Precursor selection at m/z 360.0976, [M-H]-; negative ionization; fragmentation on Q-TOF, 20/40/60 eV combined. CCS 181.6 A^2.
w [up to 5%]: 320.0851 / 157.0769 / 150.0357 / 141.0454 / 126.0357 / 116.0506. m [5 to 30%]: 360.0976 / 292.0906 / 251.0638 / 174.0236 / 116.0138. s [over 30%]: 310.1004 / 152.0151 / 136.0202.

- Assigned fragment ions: 320.0851 C18H11FN3O2-; 310.1004 C17H13FN3O2-; 251.0638 C12H9F2N2O2-; 157.0769 C10H9N2-; 152.0151 C7H3FNO2-; 136.0202 C7H3FNO-; 116.0138 C7H2NO-
- Best-fit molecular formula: C18H14F3N3O2
- What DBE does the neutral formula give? 12
- Best-matching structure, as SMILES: Cc1nn(-c2ccccc2)cc1C(=O)Nc1ccc(F)cc1OC(F)F
